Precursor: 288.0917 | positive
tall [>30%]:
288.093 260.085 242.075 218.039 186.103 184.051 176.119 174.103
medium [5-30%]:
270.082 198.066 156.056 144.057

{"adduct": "[M+H]+", "candidate_formulas": "C13H13N5OS (+1.2 ppm), C9H16ClF2N3O3 (-1.4 ppm), C10H11F6N3 (-4.5 ppm), C11H18N3O2PS (-4.6 ppm), C14H14N3O2P (+7.2 ppm); 34 CHNOPSFCl formulas within 10 ppm", "formula": "C13H13N5OS", "precursor_ion": "C13H14N5OS+", "fragments": "218.039 C10H8N3OS+; 186.103 C11H12N3+; 184.051 C10H6N3O+; 176.119 C10H14N3+; 174.103 C10H12N3+", "groups": "amide, aniline nitrogen, nitrile, benzene ring", "smiles": "CCCNc1ccc(C#N)cc1NC(=O)c1csnn1", "instrument": "Bruker timsTOF Pro 2", "collision_energy": "20 eV", "ccs": "168.2"}
